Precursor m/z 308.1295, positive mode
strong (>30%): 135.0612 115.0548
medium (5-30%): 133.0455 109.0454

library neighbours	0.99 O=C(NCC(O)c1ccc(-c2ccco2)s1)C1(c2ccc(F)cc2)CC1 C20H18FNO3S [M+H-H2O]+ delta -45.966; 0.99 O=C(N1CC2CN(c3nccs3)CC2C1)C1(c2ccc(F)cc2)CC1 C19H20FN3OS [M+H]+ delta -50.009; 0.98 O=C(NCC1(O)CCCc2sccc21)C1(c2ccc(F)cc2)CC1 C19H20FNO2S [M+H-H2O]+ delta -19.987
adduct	[M+H]+
formula	C16H18FNO4
diagnostic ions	109.0454 = fluorobenzyl
smiles	Fc1cccc(C2(C(=O)N3CCOC(CC(=O)O)C3)CC2)c1
instrument	Bruker timsTOF Pro 2
collision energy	40 eV
ccs	166.2
